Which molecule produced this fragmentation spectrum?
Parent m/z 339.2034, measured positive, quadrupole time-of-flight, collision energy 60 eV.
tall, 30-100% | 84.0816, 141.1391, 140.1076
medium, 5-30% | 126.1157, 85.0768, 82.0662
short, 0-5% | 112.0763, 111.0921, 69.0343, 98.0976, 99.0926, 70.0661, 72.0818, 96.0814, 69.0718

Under [M+H]+, neutral M equals 339.2034 - 1.0073 = 338.1961 Da.
Elemental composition C16H26N4O4 (+2.1 ppm, RDBE 6), picked from 26 formulas within 10 ppm.
Assigned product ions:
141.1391 C8H17N2+, loss of C8H10N2O4
140.1076 C8H14NO+, loss of C8H13N3O3
126.1157 C7H14N2+, loss of C9H13N2O4
85.0768 C4H9N2+, loss of C12H18N2O4
84.0816 C5H10N+, loss of C11H17N3O4
82.0662 C5H8N+, loss of C11H19N3O4
Substructures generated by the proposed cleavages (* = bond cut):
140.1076 *CCN(CC)C(=O)C(*)(C)C
Taken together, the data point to n1nc(CN2CCN(CC)C(=O)C2(C)C)oc1C1(OC)CCOC1 (C16H26N4O4).
